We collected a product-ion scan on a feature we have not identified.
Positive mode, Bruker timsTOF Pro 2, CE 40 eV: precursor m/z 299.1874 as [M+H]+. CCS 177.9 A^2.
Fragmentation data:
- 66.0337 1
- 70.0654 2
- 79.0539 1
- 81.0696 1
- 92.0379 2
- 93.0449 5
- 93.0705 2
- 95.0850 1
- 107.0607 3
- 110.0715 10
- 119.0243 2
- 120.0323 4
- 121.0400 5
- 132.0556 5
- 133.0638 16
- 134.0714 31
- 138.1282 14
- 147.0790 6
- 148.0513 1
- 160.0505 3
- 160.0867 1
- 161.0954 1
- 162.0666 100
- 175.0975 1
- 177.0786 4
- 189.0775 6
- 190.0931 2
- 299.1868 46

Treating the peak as [M+H]+ leaves a neutral of 299.1874 - 1.0073 = 298.1801 Da.
Of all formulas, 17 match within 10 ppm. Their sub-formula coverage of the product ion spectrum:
C14H23FN4O2 -1.3 ppm, 47%
C9H24ClFN8 +1.6 ppm, 53%
C17H22N4O +2.6 ppm, 95%
C10H19FN10 +7.7 ppm, 44%
Fragment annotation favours C17H22N4O, with a +2.6 ppm error and RDBE of 9.
So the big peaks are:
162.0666 C8H8N3O+, loss of C9H15N
147.0790 C10H11O+, loss of C7H12N4
138.1282 C9H16N+, loss of C8H7N3O
134.0714 C7H8N3+, loss of C10H15NO
133.0638 C9H9O+, loss of C8H14N4
Bond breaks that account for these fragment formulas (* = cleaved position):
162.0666 *C(=O)c1ccc2nnc(C)n2c1
138.1282 *N1CCCC1C1CCCC1
134.0714 *c1ccc2nnc(C)n2c1
Everything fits c1cc2nnc(C)n2cc1C(=O)N1CCCC1C1CCCC1, a C17H22N4O molecule.
